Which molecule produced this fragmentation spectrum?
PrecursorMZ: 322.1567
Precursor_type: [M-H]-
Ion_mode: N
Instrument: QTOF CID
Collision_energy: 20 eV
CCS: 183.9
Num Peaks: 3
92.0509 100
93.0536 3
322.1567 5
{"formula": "C19H21N3O2", "smiles": "Cc1ccc(CN2CCC(NC(=O)Cc3ccncc3)C2=O)cc1"}
